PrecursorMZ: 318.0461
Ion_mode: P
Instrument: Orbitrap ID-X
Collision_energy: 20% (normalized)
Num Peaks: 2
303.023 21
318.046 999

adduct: [M+H]+
formula: C15H12ClN3OS
smiles: c1(-n2c(-c3cc(Cl)ccc3OC)n[nH]c2=S)ccccc1
name: 5-(5-chloro-2-methoxyphenyl)-4-phenyl-2,4-dihydro-3H-1,2,4-triazole-3-thione
